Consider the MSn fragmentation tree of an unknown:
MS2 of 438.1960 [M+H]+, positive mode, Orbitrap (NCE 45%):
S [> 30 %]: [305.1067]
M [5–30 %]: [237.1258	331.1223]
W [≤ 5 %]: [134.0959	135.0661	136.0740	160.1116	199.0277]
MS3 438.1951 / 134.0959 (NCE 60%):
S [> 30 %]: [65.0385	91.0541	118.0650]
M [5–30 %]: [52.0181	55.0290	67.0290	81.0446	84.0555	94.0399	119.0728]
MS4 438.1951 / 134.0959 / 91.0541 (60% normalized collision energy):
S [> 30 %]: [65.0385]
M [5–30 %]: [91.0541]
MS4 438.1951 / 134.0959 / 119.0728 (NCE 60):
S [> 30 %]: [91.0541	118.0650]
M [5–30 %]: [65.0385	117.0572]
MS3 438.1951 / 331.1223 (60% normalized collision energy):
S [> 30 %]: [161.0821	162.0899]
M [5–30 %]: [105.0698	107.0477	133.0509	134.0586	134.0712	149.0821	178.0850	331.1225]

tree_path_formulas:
C23H28N5O2S+, minus C14H16N4O2S gives C9H12N+, minus C2H5N gives C7H7+
C23H28N5O2S+, minus C14H16N4O2S gives C9H12N+, minus CH3 gives C8H9N+
C23H28N5O2S+, minus C7H9N gives C16H19N4O2S+
What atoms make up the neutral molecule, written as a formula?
C23H27N5O2S
Which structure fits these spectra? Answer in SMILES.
Cc1cccc(N2CCN(c3ncc(S(=O)(=O)c4ccc(C)c(C)c4)c(N)n3)CC2)c1
